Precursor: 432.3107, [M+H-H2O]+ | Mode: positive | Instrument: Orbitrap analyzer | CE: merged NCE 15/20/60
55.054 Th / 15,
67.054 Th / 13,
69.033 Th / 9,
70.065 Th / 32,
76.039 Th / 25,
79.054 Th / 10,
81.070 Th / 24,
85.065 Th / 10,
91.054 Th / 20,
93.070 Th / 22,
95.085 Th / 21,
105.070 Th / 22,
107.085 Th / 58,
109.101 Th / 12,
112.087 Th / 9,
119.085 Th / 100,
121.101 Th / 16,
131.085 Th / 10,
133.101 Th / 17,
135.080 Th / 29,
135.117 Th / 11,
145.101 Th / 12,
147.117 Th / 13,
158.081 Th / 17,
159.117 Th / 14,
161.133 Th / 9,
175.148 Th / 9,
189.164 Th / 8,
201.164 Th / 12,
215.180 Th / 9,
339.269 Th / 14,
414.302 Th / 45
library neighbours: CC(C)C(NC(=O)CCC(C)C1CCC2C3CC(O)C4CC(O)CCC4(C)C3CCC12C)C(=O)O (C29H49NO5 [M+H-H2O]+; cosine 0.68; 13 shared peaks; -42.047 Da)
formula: C26H43NO5
precursor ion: C26H42NO4+
class: Steroids and steroid derivatives / Bile acids, alcohols and derivatives
groups: carboxylic acid, amide, alcohol, steroid-type tetracycle
smiles: CC(CCC(=O)NCC(=O)O)C1CCC2C3C(O)CC4CC(O)CCC4(C)C3CCC12C
